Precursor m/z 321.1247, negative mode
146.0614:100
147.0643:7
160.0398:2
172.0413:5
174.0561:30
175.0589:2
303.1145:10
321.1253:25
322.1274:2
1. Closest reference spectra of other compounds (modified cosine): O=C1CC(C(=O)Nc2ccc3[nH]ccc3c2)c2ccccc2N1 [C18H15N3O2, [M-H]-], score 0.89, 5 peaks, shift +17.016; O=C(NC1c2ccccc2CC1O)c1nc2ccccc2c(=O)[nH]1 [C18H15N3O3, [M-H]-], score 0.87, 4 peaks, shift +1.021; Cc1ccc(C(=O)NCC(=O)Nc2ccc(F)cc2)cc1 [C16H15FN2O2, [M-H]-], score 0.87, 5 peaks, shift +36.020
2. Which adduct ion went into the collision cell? [M-H]-
3. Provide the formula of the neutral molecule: C19H18N2O3
4. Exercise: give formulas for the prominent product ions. 303.1145 C19H15N2O2-; 174.0561 C10H8NO2-; 146.0614 C9H8NO-
5. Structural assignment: O=C1NCC(C(=O)NC2c3ccccc3CC2O)c2ccccc21
6. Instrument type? Bruker timsTOF Pro 2
7. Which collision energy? stepped 20/40/60 eV
8. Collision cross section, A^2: 177.7
